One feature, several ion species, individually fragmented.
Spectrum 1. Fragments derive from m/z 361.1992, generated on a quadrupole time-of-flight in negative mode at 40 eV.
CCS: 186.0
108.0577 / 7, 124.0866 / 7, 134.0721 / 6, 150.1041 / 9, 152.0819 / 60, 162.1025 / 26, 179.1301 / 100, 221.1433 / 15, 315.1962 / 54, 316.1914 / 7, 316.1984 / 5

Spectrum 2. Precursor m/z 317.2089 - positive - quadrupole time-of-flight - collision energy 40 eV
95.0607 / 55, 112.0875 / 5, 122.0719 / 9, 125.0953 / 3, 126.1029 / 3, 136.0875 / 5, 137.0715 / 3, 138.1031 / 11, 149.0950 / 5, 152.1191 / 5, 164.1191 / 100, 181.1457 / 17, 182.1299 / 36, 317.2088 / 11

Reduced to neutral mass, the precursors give 316.2010 from 361.1992 as [M+HCOO]-; 316.2016 from 317.2089 as [M+H]+.
Q: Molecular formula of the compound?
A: C16H24N6O
Q: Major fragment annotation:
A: from the [M+HCOO]- precursor, 315.1962 C16H23N6O-, 179.1301 C9H15N4-, 162.1025 C9H12N3-, 152.0819 C7H10N3O-, 150.1041 C8H12N3-
Q: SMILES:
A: CC(C)c1nnc2n1CC(NC(=O)CCc1cnn(C)c1)CC2
